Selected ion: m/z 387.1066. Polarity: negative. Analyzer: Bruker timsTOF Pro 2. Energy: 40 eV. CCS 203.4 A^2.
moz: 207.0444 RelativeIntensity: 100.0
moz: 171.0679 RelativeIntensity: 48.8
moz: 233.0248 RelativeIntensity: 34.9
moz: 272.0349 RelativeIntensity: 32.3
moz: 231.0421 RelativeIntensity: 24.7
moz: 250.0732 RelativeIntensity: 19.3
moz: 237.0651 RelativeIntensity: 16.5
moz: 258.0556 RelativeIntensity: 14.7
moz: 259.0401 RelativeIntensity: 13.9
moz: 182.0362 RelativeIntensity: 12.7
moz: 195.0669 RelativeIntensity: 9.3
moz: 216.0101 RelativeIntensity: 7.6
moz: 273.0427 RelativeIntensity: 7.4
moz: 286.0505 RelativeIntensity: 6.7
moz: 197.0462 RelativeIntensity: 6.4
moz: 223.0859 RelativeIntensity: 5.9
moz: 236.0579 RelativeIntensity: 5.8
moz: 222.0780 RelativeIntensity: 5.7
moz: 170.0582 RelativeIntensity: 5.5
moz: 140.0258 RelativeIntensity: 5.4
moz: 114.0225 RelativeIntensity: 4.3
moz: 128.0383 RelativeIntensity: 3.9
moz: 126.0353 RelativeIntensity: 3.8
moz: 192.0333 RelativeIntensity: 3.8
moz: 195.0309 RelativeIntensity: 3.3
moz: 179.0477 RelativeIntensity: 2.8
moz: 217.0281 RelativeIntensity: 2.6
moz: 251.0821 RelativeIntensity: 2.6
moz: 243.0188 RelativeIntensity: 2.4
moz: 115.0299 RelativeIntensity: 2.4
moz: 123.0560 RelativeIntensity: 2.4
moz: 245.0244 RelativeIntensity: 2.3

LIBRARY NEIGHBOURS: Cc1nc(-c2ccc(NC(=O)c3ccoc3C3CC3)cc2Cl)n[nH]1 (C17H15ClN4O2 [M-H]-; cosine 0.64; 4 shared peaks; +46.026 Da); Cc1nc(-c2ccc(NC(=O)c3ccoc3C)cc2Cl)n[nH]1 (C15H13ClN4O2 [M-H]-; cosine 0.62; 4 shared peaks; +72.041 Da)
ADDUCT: [M-H]-
FORMULA: C16H17ClN8O2
FRAGMENTS: 233.0248 C10H6ClN4O-; 207.0444 C9H8ClN4-; 171.0679 C9H7N4-
SMILES: Cc1nc(-c2ccc(NC(=O)c3cn(CC(=O)N(C)C)nn3)cc2Cl)n[nH]1
